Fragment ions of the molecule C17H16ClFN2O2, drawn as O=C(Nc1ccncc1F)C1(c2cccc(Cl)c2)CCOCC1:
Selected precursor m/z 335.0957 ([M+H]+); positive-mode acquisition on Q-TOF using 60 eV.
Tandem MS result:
strong (>30%): 113.0517 115.0554 125.0161 129.0706 130.0784
medium (5-30%): 116.0628 137.0162 142.0783
